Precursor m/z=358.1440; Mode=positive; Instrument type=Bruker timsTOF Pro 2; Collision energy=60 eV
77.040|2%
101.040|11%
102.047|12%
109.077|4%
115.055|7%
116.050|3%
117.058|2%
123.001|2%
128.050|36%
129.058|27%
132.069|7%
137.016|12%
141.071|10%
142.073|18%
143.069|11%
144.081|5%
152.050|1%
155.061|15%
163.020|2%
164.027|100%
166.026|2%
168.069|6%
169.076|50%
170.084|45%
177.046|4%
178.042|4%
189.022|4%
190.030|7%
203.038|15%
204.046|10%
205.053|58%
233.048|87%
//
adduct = [M+H]+
neutral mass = 357.1356
precursor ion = C18H21ClN5O+
fragments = 233.048 C12H10ClN2O+, 205.053 C11H10ClN2+, 203.038 C11H8ClN2+, 170.084 C11H10N2+, 169.076 C11H9N2+, 155.061 C10H7N2+, 129.058 C9H7N+, 128.050 C9H6N+
formula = C18H20ClN5O
rdbe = 11
groups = amide; benzene ring; pyrazole; aryl chloride
smiles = Cc1nn(-c2ccc(C(=O)NCCCn3cccn3)cc2)c(C)c1Cl
name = 4-(4-chloro-3,5-dimethyl-1H-pyrazol-1-yl)-N-[3-(1H-pyrazol-1-yl)propyl]benzamide
